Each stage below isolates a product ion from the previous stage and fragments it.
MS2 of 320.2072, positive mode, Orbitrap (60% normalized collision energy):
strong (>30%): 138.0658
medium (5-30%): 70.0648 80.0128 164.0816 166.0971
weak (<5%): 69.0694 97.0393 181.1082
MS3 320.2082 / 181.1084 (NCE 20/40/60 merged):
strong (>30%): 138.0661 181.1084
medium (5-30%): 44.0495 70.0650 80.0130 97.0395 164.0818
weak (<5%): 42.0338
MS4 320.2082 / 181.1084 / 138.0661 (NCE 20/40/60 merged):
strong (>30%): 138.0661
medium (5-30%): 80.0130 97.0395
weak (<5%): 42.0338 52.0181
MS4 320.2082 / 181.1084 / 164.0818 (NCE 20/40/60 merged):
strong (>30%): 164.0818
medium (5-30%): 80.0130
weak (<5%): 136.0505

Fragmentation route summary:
C16H26N5O2+, minus C8H13NO gives C8H13N4O+, minus C2H5N gives C6H8N3O+
C16H26N5O2+, minus C8H13NO gives C8H13N4O+, minus H3N gives C8H10N3O+
Precursor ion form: [M+H]+. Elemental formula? C16H25N5O2. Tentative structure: CCOc1ccc(N2CCN(C(=O)NC3CCCC3)CC2)nn1.
